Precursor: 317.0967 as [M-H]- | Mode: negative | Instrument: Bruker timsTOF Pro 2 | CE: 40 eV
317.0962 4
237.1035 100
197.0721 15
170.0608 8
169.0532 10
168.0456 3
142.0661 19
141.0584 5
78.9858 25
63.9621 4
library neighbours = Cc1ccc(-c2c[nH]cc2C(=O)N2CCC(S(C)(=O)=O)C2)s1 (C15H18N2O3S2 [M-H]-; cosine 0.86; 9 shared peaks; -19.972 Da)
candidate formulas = C16H18N2O3S (+0.5 ppm), C12H17F2N4O2P (-5.5 ppm), C13H17ClF2N4O (-6.0 ppm), C9H23N2O6PS (+8.0 ppm), C15H21Cl2FN2 (-8.2 ppm); 64 CHNOPSFCl formulas within 10 ppm
formula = C16H18N2O3S
fragments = 237.1035 C15H13N2O-; 197.0721 C12H9N2O-; 170.0608 C11H8NO-; 169.0532 C11H7NO-; 168.0456 C11H6NO-; 142.0661 C10H8N-; 78.9858 CH3O2S-; 63.9621 O2S-
rdbe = 9
smiles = CS(=O)(=O)C1CCN(C(=O)c2c[nH]cc2-c2ccccc2)C1
